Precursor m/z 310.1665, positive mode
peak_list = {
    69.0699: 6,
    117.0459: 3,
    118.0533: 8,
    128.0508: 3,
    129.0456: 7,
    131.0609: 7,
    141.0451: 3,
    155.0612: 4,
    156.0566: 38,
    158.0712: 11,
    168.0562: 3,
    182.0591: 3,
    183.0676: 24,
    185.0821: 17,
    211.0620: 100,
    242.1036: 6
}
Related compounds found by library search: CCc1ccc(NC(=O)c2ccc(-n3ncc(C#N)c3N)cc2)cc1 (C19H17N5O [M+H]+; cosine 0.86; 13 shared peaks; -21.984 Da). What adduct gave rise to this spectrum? [M+H]+. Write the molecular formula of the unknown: C17H19N5O. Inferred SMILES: CC(C1CC1)N(C)C(=O)c1ccc(-n2ncc(C#N)c2N)cc1. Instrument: Bruker timsTOF Pro 2. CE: 40 eV. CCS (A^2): 182.8.
